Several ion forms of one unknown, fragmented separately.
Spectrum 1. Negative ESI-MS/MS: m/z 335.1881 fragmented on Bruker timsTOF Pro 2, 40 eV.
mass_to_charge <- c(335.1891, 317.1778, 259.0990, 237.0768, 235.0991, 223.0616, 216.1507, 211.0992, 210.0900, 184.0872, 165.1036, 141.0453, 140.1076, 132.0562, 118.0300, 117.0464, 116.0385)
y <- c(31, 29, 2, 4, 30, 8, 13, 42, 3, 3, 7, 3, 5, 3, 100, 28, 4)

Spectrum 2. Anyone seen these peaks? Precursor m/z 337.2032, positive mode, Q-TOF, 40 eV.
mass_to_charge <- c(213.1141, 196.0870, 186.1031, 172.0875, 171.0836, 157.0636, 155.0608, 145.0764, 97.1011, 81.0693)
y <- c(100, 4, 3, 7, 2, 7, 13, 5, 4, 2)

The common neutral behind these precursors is 336.1954 from 335.1881 as [M-H]-; 336.1959 from 337.2032 as [M+H]+.
FORMULA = C20H24N4O
FRAGMENTS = from the [M-H]- precursor, 317.1778 C20H21N4-; 235.0991 C14H11N4-; 223.0616 C12H7N4O-; 216.1507 C13H18N3-; 211.0992 C12H11N4-
SMILES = c1(NC(=O)CC2CCC(C)C2)c(C)c(C)nn1-c1ccc(C#N)cc1
